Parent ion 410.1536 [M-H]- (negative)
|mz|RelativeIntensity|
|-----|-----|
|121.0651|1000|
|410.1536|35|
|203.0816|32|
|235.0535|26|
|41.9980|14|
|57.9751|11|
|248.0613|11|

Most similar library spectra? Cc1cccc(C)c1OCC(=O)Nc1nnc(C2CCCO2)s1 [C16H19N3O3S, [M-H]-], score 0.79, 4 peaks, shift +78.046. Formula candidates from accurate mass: C17H26ClN7OS (+0.2 ppm), C14H21N9O6 (-1.5 ppm), C15H22FN9O2S (+1.8 ppm), C22H25N3O3S (-1.9 ppm), C14H23F6N3O4 (+3.9 ppm); 64 CHNOPSFCl formulas within 5 ppm. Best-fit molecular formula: C22H25N3O3S. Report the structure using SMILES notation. Cc1cc(C)c(NC(=O)CSc2nnc(COc3c(C)cccc3C)o2)c(C)c1. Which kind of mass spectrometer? Orbitrap ID-X. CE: NCE 20.
